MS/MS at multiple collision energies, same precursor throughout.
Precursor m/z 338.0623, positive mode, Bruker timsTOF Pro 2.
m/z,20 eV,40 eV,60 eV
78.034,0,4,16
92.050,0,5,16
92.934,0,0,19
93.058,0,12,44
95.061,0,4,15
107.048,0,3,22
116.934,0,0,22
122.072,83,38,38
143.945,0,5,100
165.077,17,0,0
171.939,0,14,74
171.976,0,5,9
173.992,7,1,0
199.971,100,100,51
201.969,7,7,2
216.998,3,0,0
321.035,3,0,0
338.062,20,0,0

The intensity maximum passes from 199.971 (C7H7BrNO+) at low energy to 143.945 (C4H3BrN+) at high energy.
1. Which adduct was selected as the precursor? [M+H]+
2. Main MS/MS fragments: 199.971 C7H7BrNO+; 171.939 C5H3BrNO+; 165.077 C7H9N4O+; 143.945 C4H3BrN+; 122.072 C6H8N3+; 107.048 C7H7O+; 93.058 C6H7N+; 92.050 C6H6N+
3. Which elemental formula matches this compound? C13H16BrN5O
4. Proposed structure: CCn1cc(Br)cc1C(=O)NC1(c2nnc[nH]2)CCC1
